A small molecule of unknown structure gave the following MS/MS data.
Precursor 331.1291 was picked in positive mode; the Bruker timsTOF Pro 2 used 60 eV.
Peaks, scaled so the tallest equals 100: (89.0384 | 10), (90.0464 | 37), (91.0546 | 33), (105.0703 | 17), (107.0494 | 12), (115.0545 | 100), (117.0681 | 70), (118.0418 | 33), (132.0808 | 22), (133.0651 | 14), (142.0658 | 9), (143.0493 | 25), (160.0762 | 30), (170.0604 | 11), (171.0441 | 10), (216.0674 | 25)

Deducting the [M+H]+ adduct from the precursor gives 331.1291 - 1.0073 = 330.1218 Da.
Neutral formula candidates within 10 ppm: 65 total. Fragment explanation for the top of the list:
C17H18N2O5 +0.8 ppm, 85%
C10H18N8O3S -1.3 ppm, 85%
C18H14N6O -3.3 ppm, 85%
C10H15FN8O4 +5.4 ppm, 85%
C8H17F3N8OS +6.1 ppm, 83%
Spectrum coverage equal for C17H18N2O5 and C18H14N6O. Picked C17H18N2O5, +0.8 ppm, RDBE 10.
Main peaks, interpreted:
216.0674 C12H10NO3+, loss of C5H9NO2
160.0762 C10H10NO+, loss of C7H9NO4
143.0493 C10H7O+, loss of C7H12N2O4
132.0808 C9H10N+, loss of C8H9NO5
118.0418 C8H6O+, loss of C9H13N2O4
115.0545 C9H7+, loss of C8H12N2O5
105.0703 C8H9+, loss of C9H10N2O5
91.0546 C7H7+, loss of C10H12N2O5; benzyl/tropylium
90.0464 C7H6+, loss of C10H13N2O5
Assigned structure O=C1CC(Cc2ccc(C(=O)N3CCCC3C(=O)O)cc2)C(=O)N1; molecular formula C17H18N2O5.
